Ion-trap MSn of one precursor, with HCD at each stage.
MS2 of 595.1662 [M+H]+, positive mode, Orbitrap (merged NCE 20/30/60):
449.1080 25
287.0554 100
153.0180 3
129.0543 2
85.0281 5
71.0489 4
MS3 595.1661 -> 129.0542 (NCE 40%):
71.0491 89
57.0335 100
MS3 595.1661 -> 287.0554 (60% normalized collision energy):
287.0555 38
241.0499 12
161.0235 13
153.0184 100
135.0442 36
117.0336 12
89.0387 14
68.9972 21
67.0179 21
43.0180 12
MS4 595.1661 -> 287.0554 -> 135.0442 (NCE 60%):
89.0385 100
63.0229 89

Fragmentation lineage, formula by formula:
C27H31O15+ -(C21H22O12)-> C6H9O3+
C27H31O15+ -(C12H20O9)-> C15H11O6+ -(C7H4O4)-> C8H7O2+
Give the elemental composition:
C27H30O15
Superclass/class:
Flavonoid glycosides
Natural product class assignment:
Shikimates and Phenylpropanoids; Flavonoids; Flavones
Structural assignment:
CC1OC(OCC2OC(Oc3cc(O)c4c(=O)cc(-c5ccc(O)c(O)c5)oc4c3)C(O)C(O)C2O)C(O)C(O)C1O
Best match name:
Luteolin 7-rutinoside
